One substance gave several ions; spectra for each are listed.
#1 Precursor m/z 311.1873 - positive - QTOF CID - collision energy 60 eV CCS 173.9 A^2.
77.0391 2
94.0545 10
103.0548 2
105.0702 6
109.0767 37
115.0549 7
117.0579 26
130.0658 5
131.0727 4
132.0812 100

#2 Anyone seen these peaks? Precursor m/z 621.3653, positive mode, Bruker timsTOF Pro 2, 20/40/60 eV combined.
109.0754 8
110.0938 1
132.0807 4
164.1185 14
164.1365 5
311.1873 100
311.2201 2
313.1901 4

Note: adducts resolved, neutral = 310.1800 from 311.1873 as [M+H]+, 310.1790 from 621.3653 as [2M+H]+.
Determine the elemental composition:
C18H22N4O
What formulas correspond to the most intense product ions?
from the [M+H]+ precursor, 132.0812 C9H10N+; 117.0579 C8H7N+; 109.0767 C6H9N2+; 105.0702 C8H9+; 94.0545 C5H6N2+
Top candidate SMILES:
C1Cc2ccccc2N1C(=O)C(C)N1CCc2c(ncn2C)C1
